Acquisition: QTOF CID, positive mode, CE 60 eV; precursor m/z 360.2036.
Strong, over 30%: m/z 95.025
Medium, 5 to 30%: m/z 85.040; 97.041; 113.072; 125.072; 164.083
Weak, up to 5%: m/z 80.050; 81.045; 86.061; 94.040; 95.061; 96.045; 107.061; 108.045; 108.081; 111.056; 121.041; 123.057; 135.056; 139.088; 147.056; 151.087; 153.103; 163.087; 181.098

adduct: [M+H]+
formula: C18H25N5O3
name: 1-(cyclobutylmethyl)-N-[(3S,4S)-4-[(1-ethyl-1H-pyrazol-4-yl)oxy]oxolan-3-yl]-1H-pyrazole-5-carboxamide
smiles: CCn1cc(OC2COCC2NC(=O)c2ccnn2CC2CCC2)cn1
